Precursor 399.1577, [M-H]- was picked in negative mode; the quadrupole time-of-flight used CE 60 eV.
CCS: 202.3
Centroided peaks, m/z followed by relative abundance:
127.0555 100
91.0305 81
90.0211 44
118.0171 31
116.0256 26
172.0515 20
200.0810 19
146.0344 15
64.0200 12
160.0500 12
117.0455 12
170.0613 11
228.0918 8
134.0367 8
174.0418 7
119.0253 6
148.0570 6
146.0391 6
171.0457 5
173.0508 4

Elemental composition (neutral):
C22H20N6O2
Key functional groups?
amide; benzene ring; pyridine; piperidine
Q: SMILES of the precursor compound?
O=C(NC1CCCN(C(=O)c2cnc3[nH]nnc3c2)C1)c1ccc2ccccc2c1
